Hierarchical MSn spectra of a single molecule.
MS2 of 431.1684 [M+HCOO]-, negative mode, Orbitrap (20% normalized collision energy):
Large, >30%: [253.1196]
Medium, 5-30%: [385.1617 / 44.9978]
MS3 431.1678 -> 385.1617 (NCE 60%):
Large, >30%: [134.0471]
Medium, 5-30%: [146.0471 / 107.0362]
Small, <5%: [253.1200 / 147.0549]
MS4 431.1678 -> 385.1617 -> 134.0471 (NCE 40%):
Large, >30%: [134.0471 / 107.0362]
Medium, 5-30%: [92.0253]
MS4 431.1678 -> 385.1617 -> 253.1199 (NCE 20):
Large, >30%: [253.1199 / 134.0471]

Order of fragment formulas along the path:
C19H23N6O6- -(CH2O2)-> C18H21N6O4- -(C13H17NO4)-> C5H4N5-
1. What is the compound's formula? C18H22N6O4
2. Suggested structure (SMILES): Nc1ccc(CCNc2ncnc3c2ncn3C2OC(CO)C(O)C2O)cc1
3. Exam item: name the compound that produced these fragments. APNEA
